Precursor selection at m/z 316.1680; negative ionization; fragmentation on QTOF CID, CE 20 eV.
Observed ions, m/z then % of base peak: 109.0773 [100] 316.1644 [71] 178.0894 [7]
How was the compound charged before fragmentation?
[M-H]-
If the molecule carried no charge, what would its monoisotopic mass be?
317.1739
Suggest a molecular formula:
C17H23N3O3
To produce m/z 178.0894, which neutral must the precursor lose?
C7H10N2O
Can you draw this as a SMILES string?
CCOc1cc(CNC(=O)c2cc(CC)nn2C)ccc1OC
